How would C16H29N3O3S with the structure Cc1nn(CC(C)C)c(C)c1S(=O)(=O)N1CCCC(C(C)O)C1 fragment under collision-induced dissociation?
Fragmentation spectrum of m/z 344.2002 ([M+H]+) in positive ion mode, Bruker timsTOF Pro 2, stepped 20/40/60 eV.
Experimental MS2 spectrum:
95.061   36; 97.076   31; 109.076   31; 110.096   33; 112.112   65; 151.124   65; 153.139   103; 159.023   334; 167.118   28; 192.069   39; 215.086   1000; 217.083   64; 258.127   143; 326.190   359; 328.188   32; 344.201   475
Collision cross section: 179.5
